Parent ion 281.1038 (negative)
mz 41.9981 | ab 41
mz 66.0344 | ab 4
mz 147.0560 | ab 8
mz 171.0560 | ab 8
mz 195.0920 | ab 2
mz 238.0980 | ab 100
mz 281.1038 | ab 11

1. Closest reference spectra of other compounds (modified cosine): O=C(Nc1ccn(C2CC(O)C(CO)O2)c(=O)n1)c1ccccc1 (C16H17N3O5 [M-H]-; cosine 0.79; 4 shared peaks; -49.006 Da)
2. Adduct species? [M-H]-
3. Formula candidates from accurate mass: C15H22OS2 (-0.5 ppm), C15H14N4O2 (-2.1 ppm), C14H18O6 (+2.6 ppm), C12H20F2O3S (+3.4 ppm); 13 CHNOPSFCl formulas within 5 ppm
4. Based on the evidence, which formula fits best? C15H14N4O2
5. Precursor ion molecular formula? C15H13N4O2-
6. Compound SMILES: CC(=C1C(=O)Nc2ccc(NC(N)=O)cc21)c1ccc[nH]1
7. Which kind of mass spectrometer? Orbitrap ID-X
8. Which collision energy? NCE 30%
